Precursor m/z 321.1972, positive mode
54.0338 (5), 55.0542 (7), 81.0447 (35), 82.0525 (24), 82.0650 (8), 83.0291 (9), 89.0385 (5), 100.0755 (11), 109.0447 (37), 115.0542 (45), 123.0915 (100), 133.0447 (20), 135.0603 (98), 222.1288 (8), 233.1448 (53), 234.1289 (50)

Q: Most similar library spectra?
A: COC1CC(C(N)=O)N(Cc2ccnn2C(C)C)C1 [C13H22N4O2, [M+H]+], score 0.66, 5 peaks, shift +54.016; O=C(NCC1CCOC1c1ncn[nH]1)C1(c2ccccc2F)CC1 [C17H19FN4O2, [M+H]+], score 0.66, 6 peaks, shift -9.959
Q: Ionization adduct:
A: [M+H]+
Q: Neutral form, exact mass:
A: 320.1900
Q: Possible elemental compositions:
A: C18H25FN2O2 (-0.3 ppm), C11H25FN8S (-2.4 ppm), C15H26F2N2O3 (-3.8 ppm); 10 CHNOPSFCl formulas within 5 ppm
Q: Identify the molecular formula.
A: C18H25FN2O2
Q: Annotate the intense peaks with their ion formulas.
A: 234.1289 C14H17FNO+, 233.1448 C14H18FN2+, 135.0603 C9H8F+, 133.0447 C9H6F+, 123.0915 C7H11N2+, 115.0542 C9H7+, 109.0447 C7H6F+, 100.0755 C5H10NO+
Q: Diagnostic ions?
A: 109.0447 = fluorobenzyl
Q: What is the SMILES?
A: CC(C)C(=O)NCC(Cc1cccc(F)c1)N1CCCCC1=O
Q: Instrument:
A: Orbitrap ID-X, MSn scans merged into one pseudo-MS2
Q: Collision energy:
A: merged NCE 20/30/40/60
